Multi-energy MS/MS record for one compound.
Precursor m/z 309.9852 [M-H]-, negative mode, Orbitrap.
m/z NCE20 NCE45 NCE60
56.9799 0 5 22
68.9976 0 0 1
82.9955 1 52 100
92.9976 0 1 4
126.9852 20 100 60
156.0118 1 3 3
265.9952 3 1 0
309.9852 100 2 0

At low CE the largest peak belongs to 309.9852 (C12H8NO5S2-); by high CE, 82.9955 (C4H3S-) is largest.
Which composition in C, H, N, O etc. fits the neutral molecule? C12H9NO5S2
Write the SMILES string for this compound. O=C(O)c1ccc(C(=O)NS(=O)(=O)c2ccccc2)s1
